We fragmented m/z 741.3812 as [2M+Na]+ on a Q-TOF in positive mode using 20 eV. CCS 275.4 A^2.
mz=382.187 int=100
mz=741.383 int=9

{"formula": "C18H25N5O3"}
